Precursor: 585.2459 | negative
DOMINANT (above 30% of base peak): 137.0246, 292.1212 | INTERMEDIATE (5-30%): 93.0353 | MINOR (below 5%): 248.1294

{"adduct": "[2M-H]-", "neutral_mass": "293.1263", "formula": "C15H19NO5", "fragments": "292.1212 C15H18NO5-; 248.1294 C14H18NO3-; 137.0246 C7H5O3-; 93.0353 C6H5O-", "groups": "carboxylic acid, amide, benzene ring", "smiles": "O=C(O)c1ccc(OCCNC(=O)C2CCOCC2)cc1", "instrument": "Bruker timsTOF Pro 2", "collision_energy": "40 eV", "ccs": "236.1"}
